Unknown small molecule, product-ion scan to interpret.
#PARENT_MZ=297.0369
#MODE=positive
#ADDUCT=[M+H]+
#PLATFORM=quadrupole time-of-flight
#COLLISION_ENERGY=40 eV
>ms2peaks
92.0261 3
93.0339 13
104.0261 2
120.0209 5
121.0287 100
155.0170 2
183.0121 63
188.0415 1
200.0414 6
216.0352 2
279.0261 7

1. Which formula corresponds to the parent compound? C12H12N2O3S2
2. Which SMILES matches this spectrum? Cc1csc(NC(=O)c2ccc(S(C)(=O)=O)cc2)n1
